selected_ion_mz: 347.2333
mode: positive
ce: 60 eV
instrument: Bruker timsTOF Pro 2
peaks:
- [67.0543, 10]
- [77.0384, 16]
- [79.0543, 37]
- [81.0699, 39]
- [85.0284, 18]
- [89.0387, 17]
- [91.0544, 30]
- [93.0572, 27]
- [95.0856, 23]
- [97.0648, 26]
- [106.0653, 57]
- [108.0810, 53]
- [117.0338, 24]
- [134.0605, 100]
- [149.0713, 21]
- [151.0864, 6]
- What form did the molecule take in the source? [M+H]+
- Identify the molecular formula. C20H30N2O3
- What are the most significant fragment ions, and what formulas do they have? 134.0605 C8H8NO+, 108.0810 C7H10N+, 106.0653 C7H8N+
- Write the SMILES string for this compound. CCC(C)NC(=O)c1ccc(NC(=O)CCC2CCCCO2)c(C)c1
- Name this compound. N-(butan-2-yl)-3-methyl-4-[3-(oxan-2-yl)propanamido]benzamide
